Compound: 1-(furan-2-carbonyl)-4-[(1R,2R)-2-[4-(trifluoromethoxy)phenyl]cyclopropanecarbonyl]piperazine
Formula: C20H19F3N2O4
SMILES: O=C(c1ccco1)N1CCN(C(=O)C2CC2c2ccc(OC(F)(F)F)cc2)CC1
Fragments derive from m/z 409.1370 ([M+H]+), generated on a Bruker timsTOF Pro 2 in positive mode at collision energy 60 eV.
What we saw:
Abundant [> 30 %]: m/z 115.0549; 95.0134
Less abundant [5–30 %]: m/z 145.0453; 143.0498; 211.0372; 239.0433; 138.0556; 142.0417
CCS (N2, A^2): 198.2
